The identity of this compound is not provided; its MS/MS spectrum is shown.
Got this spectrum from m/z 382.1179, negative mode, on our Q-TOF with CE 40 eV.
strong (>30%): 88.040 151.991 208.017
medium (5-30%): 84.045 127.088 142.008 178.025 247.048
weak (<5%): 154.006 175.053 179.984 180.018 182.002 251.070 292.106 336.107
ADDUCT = [M+HCOO]-
FORMULA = C16H20ClN3O3
SMILES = CC1CN(C(=O)CN2CCOc3ccc(Cl)cc32)CC1C(N)=O
